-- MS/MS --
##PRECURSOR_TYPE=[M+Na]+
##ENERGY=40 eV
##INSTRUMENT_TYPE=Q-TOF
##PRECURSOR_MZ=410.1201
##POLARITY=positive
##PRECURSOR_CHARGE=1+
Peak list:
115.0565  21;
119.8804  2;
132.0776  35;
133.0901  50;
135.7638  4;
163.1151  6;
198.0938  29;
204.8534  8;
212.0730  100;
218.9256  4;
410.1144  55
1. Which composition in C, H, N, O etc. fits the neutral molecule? C21H22FNO3S
2. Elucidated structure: Cc1c(CS(C)(=O)=O)cccc1NCc1ccc(-c2cccc(F)c2C)o1
3. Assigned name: N-{[5-(3-fluoro-2-methylphenyl)furan-2-yl]methyl}-3-(methanesulfonylmethyl)-2-methylaniline
